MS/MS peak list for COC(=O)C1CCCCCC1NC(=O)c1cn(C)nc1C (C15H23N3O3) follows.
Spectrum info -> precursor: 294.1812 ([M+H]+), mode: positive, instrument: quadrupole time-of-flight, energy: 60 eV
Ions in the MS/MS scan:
strong (>30%): 123.056
medium (5-30%): 82.029 95.086
weak (<5%): 67.054 97.076
CCS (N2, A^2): 167.1
